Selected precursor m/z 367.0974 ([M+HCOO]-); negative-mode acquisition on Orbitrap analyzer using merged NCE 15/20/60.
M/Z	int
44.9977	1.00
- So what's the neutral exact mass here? 322.0987
- Formula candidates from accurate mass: C11H21ClF2O6 (-0.9 ppm), C15H18N2O4S (+1.5 ppm), C11H22F3O3PS (+3.9 ppm), C20H15FO3 (-4.1 ppm); 37 CHNOPSFCl formulas within 5 ppm
- Formula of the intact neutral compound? C15H18N2O4S
- Canonical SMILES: N1(S(=O)(=O)c2cccc3ccoc23)CCCC(C(=O)NC)C1
